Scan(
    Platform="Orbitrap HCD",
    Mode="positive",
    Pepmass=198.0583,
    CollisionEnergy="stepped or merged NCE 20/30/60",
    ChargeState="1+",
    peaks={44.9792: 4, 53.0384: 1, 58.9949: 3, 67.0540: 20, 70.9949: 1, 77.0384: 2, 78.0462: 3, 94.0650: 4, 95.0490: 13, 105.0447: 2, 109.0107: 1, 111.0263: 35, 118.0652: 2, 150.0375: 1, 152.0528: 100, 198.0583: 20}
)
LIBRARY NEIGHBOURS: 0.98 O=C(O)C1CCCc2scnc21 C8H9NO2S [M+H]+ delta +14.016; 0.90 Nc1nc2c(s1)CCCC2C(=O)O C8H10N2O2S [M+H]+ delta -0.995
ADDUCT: [M+H]+
NEUTRAL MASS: 197.0510
CANDIDATE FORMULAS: C9H11NO2S (-0.1 ppm), C7H5F2N5 (-1.4 ppm), C4H12ClN5S (+4.2 ppm)
FORMULA: C9H11NO2S
PRECURSOR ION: C9H12NO2S+
FRAGMENTS: 152.0528 C8H10NS+; 111.0263 C6H7S+; 67.0540 C5H7+
SMILES: Cc1nc2c(s1)CCCC2C(=O)O
